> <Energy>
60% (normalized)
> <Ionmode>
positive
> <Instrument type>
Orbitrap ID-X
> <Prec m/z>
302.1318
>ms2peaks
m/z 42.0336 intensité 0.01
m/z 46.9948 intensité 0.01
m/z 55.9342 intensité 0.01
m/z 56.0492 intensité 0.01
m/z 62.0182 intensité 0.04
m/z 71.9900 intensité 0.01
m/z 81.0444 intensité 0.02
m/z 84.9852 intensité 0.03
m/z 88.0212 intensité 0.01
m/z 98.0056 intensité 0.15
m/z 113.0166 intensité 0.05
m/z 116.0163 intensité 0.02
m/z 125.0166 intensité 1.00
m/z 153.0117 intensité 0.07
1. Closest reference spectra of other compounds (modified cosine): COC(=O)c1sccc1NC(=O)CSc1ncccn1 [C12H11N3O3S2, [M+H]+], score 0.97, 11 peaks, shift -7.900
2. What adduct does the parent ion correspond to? [M+H]+
3. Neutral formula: C16H19N3OS
4. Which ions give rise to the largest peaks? 153.0117 C6H5N2OS+, 125.0166 C5H5N2S+, 113.0166 C4H5N2S+
5. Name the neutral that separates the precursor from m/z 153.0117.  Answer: C10H15N
6. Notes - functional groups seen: amide, thioether, benzene ring, pyrimidine
7. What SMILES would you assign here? CCC(C)c1ccc(NC(=O)CSc2ncccn2)cc1
